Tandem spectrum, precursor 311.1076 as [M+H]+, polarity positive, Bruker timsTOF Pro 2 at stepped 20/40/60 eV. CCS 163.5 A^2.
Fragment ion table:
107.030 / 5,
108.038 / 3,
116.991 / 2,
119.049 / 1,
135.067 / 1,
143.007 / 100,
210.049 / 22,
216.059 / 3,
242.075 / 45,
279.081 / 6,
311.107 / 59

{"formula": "C14H16ClFN4O", "smiles": "COC1CC(c2ncn[nH]2)N(Cc2cc(F)ccc2Cl)C1"}
